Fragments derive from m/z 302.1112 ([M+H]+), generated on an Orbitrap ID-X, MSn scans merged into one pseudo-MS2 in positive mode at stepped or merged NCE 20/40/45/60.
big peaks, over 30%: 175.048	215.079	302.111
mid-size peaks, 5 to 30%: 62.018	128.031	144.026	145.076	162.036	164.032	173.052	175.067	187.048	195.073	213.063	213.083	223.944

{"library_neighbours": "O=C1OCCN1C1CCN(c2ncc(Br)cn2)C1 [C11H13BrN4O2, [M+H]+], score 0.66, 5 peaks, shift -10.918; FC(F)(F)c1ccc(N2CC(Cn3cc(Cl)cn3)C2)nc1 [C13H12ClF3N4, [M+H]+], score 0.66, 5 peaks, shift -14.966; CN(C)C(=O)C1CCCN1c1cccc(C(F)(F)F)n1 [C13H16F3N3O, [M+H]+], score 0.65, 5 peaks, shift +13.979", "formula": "C13H14F3N3O2", "smiles": "O=C1OCCN1C1CCN(c2cccc(C(F)(F)F)n2)C1"}
